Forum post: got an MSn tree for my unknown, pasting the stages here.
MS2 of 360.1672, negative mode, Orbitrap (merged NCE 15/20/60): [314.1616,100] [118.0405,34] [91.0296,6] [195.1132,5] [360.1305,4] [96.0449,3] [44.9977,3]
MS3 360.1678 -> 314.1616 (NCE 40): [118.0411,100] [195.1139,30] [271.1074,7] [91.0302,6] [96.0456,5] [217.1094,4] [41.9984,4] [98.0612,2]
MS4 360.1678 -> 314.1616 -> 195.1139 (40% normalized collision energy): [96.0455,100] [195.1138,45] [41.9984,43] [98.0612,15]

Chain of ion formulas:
C17H22N5O4- -(CH2O2)-> C16H20N5O2- -(C6H5N3)-> C10H15N2O2-
{"adduct": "[M+HCOO]-", "formula": "C16H21N5O2", "smiles": "C1(C(=O)NC(c2nnc3ccccn23)C(C)C)CCCC(=O)N1"}
